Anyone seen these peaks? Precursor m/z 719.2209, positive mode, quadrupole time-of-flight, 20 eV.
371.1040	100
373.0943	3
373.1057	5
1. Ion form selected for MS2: [2M+Na]+
2. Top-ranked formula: C17H20N2O4S
